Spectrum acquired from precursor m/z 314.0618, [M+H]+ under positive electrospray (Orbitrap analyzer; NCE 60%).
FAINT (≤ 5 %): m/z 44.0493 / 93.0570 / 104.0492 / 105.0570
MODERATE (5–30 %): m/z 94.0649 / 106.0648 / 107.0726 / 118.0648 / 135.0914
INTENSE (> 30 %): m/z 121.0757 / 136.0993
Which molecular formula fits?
C12H15N3O3S2
What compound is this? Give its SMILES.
COc1cc(S(=O)(=O)Nc2ccccc2N(C)C)sn1
